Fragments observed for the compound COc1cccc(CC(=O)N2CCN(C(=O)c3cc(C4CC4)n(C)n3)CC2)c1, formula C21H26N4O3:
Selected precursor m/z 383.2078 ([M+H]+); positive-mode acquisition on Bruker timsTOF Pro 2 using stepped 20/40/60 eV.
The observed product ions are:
s > 30 % at m/z 383.208 [C21H27N4O3+], 149.071 [C8H9N2O+].
m 5–30 % at m/z 235.156 [C12H19N4O+], 121.066 [C8H9O+].
w ≤ 5 % at m/z 192.113 [C10H14N3O+].
CCS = 184.0
